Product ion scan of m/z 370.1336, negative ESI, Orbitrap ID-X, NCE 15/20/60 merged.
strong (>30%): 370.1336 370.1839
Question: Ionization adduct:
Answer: [M+Cl]-
Question: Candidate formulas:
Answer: C13H21N9S (+0.4 ppm), C14H26ClF4NO (+0.9 ppm), C17H22FN3O3 (-1.0 ppm), C9H24ClF2N7O2 (-1.8 ppm), C10H19F2N9O2 (+3.6 ppm); 20 CHNOPSFCl formulas within 5 ppm
Question: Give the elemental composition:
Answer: C17H22FN3O3
Question: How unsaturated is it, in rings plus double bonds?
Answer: 8
